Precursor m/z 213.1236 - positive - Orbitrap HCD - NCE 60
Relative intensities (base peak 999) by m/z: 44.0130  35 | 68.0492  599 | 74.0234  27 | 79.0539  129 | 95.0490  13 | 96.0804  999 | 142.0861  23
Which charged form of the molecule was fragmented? [M+H]+. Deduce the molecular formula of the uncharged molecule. C10H16N2O3. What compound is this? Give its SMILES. CCNC(=O)N1C2CCC(C2)C1C(=O)O.
